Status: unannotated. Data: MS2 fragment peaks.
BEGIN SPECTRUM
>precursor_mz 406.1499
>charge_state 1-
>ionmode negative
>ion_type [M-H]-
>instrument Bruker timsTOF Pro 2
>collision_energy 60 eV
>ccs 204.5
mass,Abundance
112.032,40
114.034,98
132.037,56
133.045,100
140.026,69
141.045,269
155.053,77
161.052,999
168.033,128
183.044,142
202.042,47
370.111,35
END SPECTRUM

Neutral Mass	407.1558
Precursor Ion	C22H18F2N5O-
Fragments	202.042 C10H5FN3O-, 183.044 C10H5N3O-, 161.052 C9H6FN2-, 141.045 C9H5N2-, 114.034 C8H4N-
Formula	C22H19F2N5O
Rdbe	15
Groups	amide, benzene ring, pyrazole, aryl fluoride
Smiles	Cc1cnn(-c2ccc(C(C)NC(=O)c3c[nH]nc3-c3ccccc3F)cc2F)c1
